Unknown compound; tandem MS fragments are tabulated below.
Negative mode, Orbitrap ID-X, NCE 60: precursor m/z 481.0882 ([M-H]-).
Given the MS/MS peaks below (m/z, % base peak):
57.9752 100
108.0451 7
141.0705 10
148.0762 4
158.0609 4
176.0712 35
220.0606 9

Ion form [M-H]-; neutral M computed as 481.0882 + 1.0073 = 482.0955.
241 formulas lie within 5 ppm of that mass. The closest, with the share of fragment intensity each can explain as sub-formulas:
C17H19FN8O4S2 0.0 ppm, 100%
C15H22N4O12S 0.0 ppm, 100%
C22H19ClF4N4S -0.1 ppm, 100%
C24H22N2O5S2 -3.2 ppm, 100%
Candidates C24H22N2O5S2 and C15H22N4O12S explain the spectrum equally; C24H22N2O5S2 is correct (-3.2 ppm, RDBE 15).
With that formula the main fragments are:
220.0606 C11H10NO4-, loss of C13H11NOS2
176.0712 C10H10NO2-, loss of C14H11NO3S2
158.0609 C10H8NO-, loss of C14H13NO4S2
148.0762 C9H10NO-, loss of C15H11NO4S2
108.0451 C6H6NO-, loss of C18H15NO4S2
57.9752 CNS-, loss of C23H21NO5S
Solution: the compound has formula C24H22N2O5S2 and SMILES CC(=Cc1ccccc1)C=C1SC(=S)N(CCCC(=O)Nc2ccc(C(=O)O)c(O)c2)C1=O.
